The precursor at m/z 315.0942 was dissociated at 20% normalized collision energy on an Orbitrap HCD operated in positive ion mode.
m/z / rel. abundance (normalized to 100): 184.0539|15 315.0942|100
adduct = [M+H]+
formula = C12H18N4O2S2
fragments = 184.0539 C7H10N3OS+
smiles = Cc1nsc(N2CCOC(C(=O)N3CCSCC3)C2)n1
name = 4-(3-methyl-1,2,4-thiadiazol-5-yl)-2-(thiomorpholine-4-carbonyl)morpholine
